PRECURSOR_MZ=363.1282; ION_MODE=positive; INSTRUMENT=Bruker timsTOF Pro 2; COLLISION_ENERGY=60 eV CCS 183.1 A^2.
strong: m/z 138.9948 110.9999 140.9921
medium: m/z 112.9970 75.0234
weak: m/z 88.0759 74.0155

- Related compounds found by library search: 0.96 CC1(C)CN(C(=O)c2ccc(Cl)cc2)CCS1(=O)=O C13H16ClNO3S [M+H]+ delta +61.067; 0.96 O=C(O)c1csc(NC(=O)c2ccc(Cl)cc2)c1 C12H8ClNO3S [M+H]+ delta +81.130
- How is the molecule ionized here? [M+H]+
- Top-ranked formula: C19H20ClFN2O2
- Annotate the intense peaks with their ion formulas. 138.9948 C7H4ClO+, 110.9999 C6H4Cl+, 75.0234 C6H3+
- Top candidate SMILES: O=C(NCC(c1ccc(F)cc1)N1CCOCC1)c1ccccc1Cl
- Identify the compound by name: 2-chloro-N-[2-(4-fluorophenyl)-2-(morpholin-4-yl)ethyl]benzamide
